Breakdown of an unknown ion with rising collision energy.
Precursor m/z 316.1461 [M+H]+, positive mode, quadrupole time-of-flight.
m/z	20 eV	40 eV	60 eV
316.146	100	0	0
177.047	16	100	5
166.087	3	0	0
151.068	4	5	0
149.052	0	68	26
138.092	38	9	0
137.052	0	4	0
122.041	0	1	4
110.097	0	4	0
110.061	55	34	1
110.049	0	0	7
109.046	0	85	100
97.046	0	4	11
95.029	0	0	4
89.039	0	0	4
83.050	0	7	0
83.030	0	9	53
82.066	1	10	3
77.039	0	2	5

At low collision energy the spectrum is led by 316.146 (C17H19FN3O2+); at high energy, 109.046 (C7H6F+) takes over.
Q: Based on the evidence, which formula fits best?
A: C17H18FN3O2
Q: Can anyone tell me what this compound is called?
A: 5-[(3,5-diethyl-1,2-oxazol-4-yl)methyl]-3-(3-fluoro-4-methylphenyl)-1,2,4-oxadiazole
Q: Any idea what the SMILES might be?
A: CCc1noc(CC)c1Cc1nc(-c2ccc(C)c(F)c2)no1
